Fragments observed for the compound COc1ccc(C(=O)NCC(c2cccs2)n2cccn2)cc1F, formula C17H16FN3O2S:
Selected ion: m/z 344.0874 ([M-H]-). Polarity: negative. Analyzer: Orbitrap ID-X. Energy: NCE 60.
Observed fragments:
#	mass/charge	relative abundance
1	94.995	7
2	82.995	43
3	67.029	100
4	41.998	7
